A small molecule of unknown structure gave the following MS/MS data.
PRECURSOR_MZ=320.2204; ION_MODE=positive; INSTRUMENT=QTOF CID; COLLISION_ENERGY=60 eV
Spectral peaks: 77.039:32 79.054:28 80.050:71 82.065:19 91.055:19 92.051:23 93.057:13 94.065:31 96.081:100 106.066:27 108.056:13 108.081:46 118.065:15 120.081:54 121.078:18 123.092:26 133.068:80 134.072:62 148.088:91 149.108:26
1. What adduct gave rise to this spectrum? [M+H]+
2. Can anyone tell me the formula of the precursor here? C15H26N7O+
3. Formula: C15H25N7O
4. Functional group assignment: methoxy, tertiary amine, piperidine
5. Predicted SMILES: COCc1n[nH]c(C2CCCCN2Cc2ncnn2C(C)C)n1
6. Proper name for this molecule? 2-[3-(methoxymethyl)-1H-1,2,4-triazol-5-yl]-1-{[1-(propan-2-yl)-1H-1,2,4-triazol-5-yl]methyl}piperidine
